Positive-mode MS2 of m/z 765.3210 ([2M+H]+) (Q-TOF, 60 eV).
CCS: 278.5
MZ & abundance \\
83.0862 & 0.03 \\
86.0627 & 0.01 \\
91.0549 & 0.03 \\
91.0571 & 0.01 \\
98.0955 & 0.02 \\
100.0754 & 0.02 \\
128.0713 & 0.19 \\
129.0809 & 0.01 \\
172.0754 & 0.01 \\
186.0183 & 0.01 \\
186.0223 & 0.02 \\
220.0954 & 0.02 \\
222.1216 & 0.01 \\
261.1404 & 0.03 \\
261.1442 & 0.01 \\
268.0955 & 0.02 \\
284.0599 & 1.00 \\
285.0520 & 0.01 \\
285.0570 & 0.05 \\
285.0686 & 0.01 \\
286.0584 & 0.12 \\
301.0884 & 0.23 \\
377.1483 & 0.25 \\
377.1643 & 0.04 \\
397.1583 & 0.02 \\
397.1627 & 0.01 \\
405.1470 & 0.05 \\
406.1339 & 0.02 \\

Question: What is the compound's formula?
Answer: C18H26N2O5S
Question: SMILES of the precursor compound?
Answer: O=C(COc1ccc(S(=O)(=O)NC2CCCCC2)cc1)N1CCOCC1
Question: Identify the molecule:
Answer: N-cyclohexyl-4-[2-(morpholin-4-yl)-2-oxoethoxy]benzene-1-sulfonamide
